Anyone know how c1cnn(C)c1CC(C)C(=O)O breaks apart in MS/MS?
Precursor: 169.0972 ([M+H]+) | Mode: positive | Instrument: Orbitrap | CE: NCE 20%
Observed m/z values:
strong (>30%): 123.091 169.097
medium (5-30%): 95.060 127.050
